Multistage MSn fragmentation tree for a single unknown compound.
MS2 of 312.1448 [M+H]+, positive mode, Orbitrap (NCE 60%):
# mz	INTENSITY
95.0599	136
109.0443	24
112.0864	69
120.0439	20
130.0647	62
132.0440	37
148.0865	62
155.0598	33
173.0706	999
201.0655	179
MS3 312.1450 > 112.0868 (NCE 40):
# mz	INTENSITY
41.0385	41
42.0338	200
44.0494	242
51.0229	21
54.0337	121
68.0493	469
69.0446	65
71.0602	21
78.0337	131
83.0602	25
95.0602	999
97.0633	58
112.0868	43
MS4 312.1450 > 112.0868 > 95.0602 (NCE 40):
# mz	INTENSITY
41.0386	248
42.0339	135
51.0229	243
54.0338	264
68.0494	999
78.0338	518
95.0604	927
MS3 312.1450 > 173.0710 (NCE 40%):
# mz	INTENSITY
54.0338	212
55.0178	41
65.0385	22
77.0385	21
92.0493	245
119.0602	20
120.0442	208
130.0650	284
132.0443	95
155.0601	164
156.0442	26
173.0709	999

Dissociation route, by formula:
C16H18N5O2+ -(C11H8N2O2)-> C5H10N3+ -(H3N)-> C5H7N2+
C16H18N5O2+ -(C6H9N3O)-> C10H9N2O+
Top-ranked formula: C16H17N5O2
What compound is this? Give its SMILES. Cc1n[nH]c(C)c1NC(=O)CCc1nc(=O)c2ccccc2[nH]1
